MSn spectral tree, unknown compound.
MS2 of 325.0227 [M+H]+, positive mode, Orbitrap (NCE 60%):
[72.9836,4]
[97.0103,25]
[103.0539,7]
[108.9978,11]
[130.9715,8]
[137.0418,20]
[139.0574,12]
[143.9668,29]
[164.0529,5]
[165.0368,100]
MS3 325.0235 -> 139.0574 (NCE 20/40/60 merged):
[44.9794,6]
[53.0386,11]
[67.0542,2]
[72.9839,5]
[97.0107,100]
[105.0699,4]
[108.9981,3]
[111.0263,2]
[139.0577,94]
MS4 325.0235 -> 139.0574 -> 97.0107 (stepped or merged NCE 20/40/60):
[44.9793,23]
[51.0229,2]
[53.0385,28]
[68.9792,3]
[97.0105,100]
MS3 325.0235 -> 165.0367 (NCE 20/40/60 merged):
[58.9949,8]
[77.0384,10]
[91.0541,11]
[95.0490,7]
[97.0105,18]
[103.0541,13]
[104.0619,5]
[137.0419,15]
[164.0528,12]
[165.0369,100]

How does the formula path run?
C14H14ClN2OS2+ -(C6H3ClN2OS)-> C8H11S+ -(C3H6)-> C5H5S+
C14H14ClN2OS2+ -(C5H5ClN2S)-> C9H9OS+
Deduce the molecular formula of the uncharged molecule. C14H13ClN2OS2. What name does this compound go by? N'-[(5-chloro-2-thienyl)methylene]-4,5,6,7-tetrahydro-1-benzothiophene-3-carbohydrazide. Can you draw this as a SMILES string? O=C(NN=Cc1ccc(Cl)s1)c1csc2c1CCCC2.
